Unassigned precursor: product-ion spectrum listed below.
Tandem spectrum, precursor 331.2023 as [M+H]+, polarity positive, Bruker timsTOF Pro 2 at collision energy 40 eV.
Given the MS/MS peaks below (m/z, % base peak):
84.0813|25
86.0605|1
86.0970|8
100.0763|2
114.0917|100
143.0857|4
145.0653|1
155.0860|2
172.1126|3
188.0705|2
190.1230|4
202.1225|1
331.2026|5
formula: C19H26N2O3
smiles: C1COC(C(=O)N2CCC3(CC2)OCc2ccccc23)CN1CC
name: 1'-(4-ethylmorpholine-2-carbonyl)-3H-spiro[2-benzofuran-1,4'-piperidine]
